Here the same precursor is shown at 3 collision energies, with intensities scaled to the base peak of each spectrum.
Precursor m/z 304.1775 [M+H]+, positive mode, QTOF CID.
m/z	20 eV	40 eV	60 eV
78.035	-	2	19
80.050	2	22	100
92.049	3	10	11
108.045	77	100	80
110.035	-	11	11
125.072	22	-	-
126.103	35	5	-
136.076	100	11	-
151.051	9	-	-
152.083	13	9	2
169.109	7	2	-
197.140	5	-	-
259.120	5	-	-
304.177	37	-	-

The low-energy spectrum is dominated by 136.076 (C8H10NO+), the high-energy spectrum by 80.050 (C5H6N+).
Question: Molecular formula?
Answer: C15H21N5O2
Question: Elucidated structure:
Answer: C(=O)(NCc1cccnc1OCC)Nc1cnn(CCC)c1
Question: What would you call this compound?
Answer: 1-[(2-ethoxypyridin-3-yl)methyl]-3-(1-propyl-1H-pyrazol-4-yl)urea
